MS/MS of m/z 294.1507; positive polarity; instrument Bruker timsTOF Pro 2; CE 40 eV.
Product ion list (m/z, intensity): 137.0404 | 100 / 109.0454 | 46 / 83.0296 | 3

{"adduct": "[M+H]+", "candidate_formulas": "C9H20FN7OS (+0.1 ppm), C13H21F2NO4 (-1.5 ppm), C16H20FNO3 (+2.4 ppm), C9H17F2N7O2 (+7.7 ppm); 19 CHNOPSFCl formulas within 10 ppm", "formula": "C16H20FNO3", "fragments": "137.0404 C8H6FO+; 109.0454 C7H6F+", "diagnostic_ions": "109.0454 = fluorobenzyl", "smiles": "Cc1cc(F)cc(C(=O)N2CCCC(CCC(=O)O)C2)c1"}
